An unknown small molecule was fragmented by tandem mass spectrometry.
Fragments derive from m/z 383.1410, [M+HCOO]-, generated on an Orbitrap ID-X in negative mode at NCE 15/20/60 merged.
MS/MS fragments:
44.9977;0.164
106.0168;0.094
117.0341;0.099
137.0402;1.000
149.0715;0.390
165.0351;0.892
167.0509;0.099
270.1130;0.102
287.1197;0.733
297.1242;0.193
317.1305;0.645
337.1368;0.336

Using [M+HCOO]-, the arithmetic 383.1410 - 44.9982 gives 338.1428 Da for M.
Accurate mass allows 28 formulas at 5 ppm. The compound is C17H20F2N2O3 (-4.1 ppm, 8 rings plus double bonds).
Assign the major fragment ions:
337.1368 C17H19F2N2O3-, loss of formic acid from the adduct (CH2O2)
317.1305 C17H18FN2O3-, loss of CH3FO2
297.1242 C17H17N2O3-, loss of CH4F2O2
287.1197 C16H16FN2O2-, loss of C2H5FO3
149.0715 C8H9N2O-, loss of C10H12F2O4
106.0168 C5H2N2O-, loss of C13H19F2O4
Verdict: (2S)-N-[3-(2,6-difluorophenyl)oxetan-3-yl]-5-oxo-1-(propan-2-yl)pyrrolidine-2-carboxamide, formula C17H20F2N2O3, SMILES CC(C)N1C(=O)CCC1C(=O)NC1(c2c(F)cccc2F)COC1.
